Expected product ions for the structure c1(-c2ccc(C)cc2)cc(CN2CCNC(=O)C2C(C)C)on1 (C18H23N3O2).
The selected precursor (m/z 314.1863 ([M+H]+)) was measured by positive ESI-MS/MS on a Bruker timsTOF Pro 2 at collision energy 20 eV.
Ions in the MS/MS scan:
**above 30% of base peak** 286.1925 [C17H24N3O+]
**5-30%** 215.1186 [C13H15N2O+]; 243.1497 [C15H19N2O+]
**below 5%** 114.1157 [C6H14N2+]; 155.1188 [C8H15N2O+]; 189.1032 [C11H13N2O+]; 269.1665 [C17H21N2O+]; 314.1873 [C18H24N3O2+]
CCS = 183.6
